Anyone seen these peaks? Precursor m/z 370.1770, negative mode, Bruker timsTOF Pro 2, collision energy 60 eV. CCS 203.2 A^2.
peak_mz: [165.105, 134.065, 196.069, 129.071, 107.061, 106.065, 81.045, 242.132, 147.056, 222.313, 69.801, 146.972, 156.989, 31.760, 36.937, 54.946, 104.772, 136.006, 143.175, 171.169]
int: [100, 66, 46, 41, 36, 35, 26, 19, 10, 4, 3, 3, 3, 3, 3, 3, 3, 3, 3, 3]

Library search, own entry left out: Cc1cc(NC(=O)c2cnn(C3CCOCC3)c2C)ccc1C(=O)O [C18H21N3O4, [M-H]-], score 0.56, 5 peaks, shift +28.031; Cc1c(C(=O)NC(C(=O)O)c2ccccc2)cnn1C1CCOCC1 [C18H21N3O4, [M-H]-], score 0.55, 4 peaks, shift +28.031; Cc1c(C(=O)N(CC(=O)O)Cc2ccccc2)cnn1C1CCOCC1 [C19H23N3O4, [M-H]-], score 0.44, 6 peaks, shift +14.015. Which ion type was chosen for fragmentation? [M-H]-. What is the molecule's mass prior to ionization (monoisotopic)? 371.1845. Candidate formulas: C20H25N3O4 (-0.6 ppm), C16H32F2NO2PS (-4.5 ppm), C18H24F3N3O2 (+6.0 ppm), C18H22FN7O (-7.3 ppm), C15H31FNO6P (-8.2 ppm); 59 CHNOPSFCl formulas within 10 ppm. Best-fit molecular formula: C20H25N3O4. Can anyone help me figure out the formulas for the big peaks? 242.132 C14H16N3O-; 165.105 C9H13N2O-; 107.061 C6H7N2-; 81.045 C4H5N2-. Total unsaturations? 10. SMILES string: Cc1c(C(=O)N(Cc2ccccc2)C(C)C(=O)O)cnn1C1CCOCC1.
